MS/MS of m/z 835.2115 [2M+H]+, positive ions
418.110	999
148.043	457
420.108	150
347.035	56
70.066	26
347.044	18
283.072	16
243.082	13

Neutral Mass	417.1028
Formula	C16H23N3O6S2
Name	N-[2-hydroxy-5-(pyrrolidine-1-sulfonyl)phenyl]-1-methanesulfonylpyrrolidine-2-carboxamide
Smiles	c1c(S(=O)(=O)N2CCCC2)ccc(O)c1NC(=O)C1CCCN1S(C)(=O)=O
Instrument	Bruker timsTOF Pro 2
Collision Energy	stepped 20/40/60 eV
Ccs	265.7
